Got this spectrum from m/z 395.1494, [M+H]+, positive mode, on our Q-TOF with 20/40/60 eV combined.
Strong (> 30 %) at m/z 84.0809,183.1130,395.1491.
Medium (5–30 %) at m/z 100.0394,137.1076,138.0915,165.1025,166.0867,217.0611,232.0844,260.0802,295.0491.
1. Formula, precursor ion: C18H24ClN4O4+
2. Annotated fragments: 217.0611 C11H9N2O3+; 138.0915 C8H12NO+; 84.0809 C5H10N+
3. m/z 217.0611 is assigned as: C11H9N2O3+
4. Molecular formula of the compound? C18H23ClN4O4
5. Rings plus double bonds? 9
6. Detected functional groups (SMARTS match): amide; methoxy; primary amine; benzene ring; piperidine; aryl chloride
7. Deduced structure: c1(OC)c(Cl)cc(-c2noc(CCC(=O)N3CCCC(N)C3)n2)cc1OC
